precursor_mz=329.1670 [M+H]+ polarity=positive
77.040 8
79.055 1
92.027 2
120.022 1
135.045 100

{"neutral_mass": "328.1587", "candidate_formulas": "C10H24N4O8 (+0.9 ppm), C20H25O2P (+1.5 ppm), C19H21FN2O2 (+3.1 ppm), C14H21F5N2O (+7.1 ppm), C9H25FN8S2 (-9.3 ppm); 43 CHNOPSFCl formulas within 10 ppm", "formula": "C19H21FN2O2", "fragments": "135.045 C8H7O2+", "smiles": "COc1ccccc1C(=O)N1CCN(c2cccc(F)c2)CC1C", "instrument": "Bruker timsTOF Pro 2", "collision_energy": "40 eV", "ccs": "178.7"}
